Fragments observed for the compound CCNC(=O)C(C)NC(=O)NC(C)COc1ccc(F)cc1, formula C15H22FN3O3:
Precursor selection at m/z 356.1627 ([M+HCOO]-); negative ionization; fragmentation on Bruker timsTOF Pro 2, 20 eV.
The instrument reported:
111.0253 100 C6H4FO-
115.0870 3 C5H11N2O-
141.0666 3 C6H9N2O2-
198.1242 13 C9H16N3O2-
310.1566 10 C15H21FN3O3-
